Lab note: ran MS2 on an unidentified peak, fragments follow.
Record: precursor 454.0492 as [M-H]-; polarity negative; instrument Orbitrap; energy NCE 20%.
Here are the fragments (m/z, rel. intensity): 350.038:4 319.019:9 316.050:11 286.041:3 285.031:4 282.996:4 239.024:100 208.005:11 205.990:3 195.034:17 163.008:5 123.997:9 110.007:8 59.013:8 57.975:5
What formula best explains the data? C16H17N5O7S2
Assigned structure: CON=C(C(=O)NC1C(=O)N2C(C(=O)O)=C(COC(C)=O)CSC12)c1csc(N)n1
Name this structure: cefotaxime
